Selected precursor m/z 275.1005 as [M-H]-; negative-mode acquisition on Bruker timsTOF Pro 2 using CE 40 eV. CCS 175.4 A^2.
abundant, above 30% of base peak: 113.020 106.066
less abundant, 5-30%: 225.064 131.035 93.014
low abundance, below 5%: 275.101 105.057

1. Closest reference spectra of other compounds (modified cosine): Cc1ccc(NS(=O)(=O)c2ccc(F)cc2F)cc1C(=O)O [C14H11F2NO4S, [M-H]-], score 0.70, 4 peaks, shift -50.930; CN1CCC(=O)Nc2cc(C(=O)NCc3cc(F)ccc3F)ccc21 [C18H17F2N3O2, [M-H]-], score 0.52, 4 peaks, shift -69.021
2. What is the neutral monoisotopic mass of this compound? 276.1074
3. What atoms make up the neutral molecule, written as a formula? C15H14F2N2O
4. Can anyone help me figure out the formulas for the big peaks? 113.020 C6H3F2-; 106.066 C7H8N-; 105.057 C7H7N-; 93.014 C6H2F-
5. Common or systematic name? 3-cyclopropyl-N-[(3,5-difluorophenyl)methyl]-1H-pyrrole-2-carboxamide
6. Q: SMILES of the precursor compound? O=C(NCc1cc(F)cc(F)c1)c1[nH]ccc1C1CC1
